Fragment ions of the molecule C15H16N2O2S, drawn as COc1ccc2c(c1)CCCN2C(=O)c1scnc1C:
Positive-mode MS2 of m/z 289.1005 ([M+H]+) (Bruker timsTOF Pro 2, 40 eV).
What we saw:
BIG PEAKS, > 30 %: 162.0920
MID-SIZE PEAKS, 5–30 %: 126.0012; 131.0734; 136.0764; 147.0687; 148.0760; 162.0554; 289.1010
